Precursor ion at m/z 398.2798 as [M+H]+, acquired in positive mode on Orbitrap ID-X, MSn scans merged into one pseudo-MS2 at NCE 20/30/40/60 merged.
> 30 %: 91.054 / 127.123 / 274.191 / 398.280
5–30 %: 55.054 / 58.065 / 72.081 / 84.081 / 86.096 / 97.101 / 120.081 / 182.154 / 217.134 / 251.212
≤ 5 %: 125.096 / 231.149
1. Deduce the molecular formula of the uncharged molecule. C24H35N3O2
2. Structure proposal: O=C(CC1CCCCC1)N1CCCN(C2CCN(Cc3ccccc3)C2=O)CC1
